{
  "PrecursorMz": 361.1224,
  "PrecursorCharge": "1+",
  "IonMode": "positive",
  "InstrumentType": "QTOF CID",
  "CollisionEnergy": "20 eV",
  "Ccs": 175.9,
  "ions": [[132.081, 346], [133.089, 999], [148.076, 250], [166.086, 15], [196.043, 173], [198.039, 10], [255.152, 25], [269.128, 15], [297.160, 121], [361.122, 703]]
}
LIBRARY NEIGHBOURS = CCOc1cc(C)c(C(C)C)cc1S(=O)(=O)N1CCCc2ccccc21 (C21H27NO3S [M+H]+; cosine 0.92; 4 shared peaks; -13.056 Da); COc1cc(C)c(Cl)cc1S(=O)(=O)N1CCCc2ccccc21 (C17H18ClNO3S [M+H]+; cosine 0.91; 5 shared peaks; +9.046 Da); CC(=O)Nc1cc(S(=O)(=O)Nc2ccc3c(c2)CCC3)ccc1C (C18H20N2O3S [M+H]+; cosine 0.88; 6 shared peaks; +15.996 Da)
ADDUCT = [M+H]+
FORMULA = C18H20N2O4S
FRAGMENTS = 196.043 C9H10NO2S+; 148.076 C9H10NO+; 133.089 C9H11N+; 132.081 C9H10N+
RDBE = 10
GROUPS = amide; methoxy; aniline nitrogen; sulfonamide; benzene ring
SMILES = COc1ccc(NC(C)=O)cc1S(=O)(=O)N1CCCc2ccccc21
NAME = N-[4-methoxy-3-(1,2,3,4-tetrahydroquinoline-1-sulfonyl)phenyl]acetamide
